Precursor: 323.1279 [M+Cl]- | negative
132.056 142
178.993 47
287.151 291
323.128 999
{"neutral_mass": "288.1586", "formula": "C15H20N4O2", "precursor_ion": "C15H20ClN4O2-", "fragments": "287.151 C15H19N4O2-; 132.056 C7H6N3-", "smiles": "Cc1nnc2ccc(C(=O)NC3CCOC(C)(C)C3)cn12", "instrument": "Orbitrap ID-X", "collision_energy": "NCE 15/20/60 merged"}
